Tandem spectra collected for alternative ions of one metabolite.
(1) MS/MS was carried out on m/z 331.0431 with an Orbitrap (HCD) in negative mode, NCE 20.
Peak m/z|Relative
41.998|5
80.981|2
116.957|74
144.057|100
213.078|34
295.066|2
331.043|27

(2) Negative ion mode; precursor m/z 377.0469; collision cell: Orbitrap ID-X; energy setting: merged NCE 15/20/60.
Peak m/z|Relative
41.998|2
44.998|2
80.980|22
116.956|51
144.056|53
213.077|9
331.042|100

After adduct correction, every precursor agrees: 332.0504 from 331.0431 as [M-H]-; 332.0487 from 377.0469 as [M+HCOO]-.
Q: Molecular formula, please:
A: C15H13ClN4OS
Q: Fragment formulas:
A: from the [M+HCOO]- precursor, 331.042 C15H12ClN4OS-, 213.077 C11H9N4O-, 144.056 C8H6N3-, 116.956 C4H2ClS-, 80.980 C4HS-
Q: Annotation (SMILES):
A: c1(C(=O)NCCn2ccc(-c3ccncc3)n2)ccc(Cl)s1
